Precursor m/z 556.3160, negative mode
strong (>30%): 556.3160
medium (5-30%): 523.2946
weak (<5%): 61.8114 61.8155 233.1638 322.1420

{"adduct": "[M-H]-", "neutral_mass": "557.3254", "candidate_formulas": "C29H52ClN3OS2 (-1.4 ppm), C30H53ClNO2PS (+1.7 ppm), C34H43N3O4 (-3.7 ppm), C19H44F5N9O2S (-4.7 ppm); 89 CHNOPSFCl formulas within 5 ppm", "formula": "C34H43N3O4", "fragments": "523.2946 C34H39N2O3-", "class": "Organic acids and derivatives > Carboxylic acids and derivatives > Amino acids, peptides, and analogues", "smiles": "Cc1cc(CCCC(CC(=O)NO)C(=O)NC(C(=O)NC(C)c2ccccc2)C(C)(C)C)ccc1-c1ccccc1", "instrument": "Orbitrap ID-X", "collision_energy": "NCE 20%"}
